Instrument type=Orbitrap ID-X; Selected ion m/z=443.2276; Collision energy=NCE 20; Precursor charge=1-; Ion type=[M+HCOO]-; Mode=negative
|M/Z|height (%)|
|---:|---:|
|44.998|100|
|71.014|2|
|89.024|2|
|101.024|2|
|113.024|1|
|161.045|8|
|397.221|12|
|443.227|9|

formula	C21H34O7
fragments	397.221 C21H33O7-, 161.045 C6H9O5-, 44.998 CHO2-
rdbe	5
class	Lipids and lipid-like molecules > Prenol lipids > Terpene glycosides
smiles	CC1=CC2C(CC1OC1OC(CO)C(O)C(O)C1O)C(C)CC(=O)C2C(C)C
